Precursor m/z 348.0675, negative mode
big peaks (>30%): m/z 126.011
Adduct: [M+Cl]-
Formula: C17H16ClN3O
Smiles: C(=O)(Nc1ccc(Cl)cc1)N(CCC#N)Cc1ccccc1
Instrument: Orbitrap ID-X
Collision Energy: NCE 60
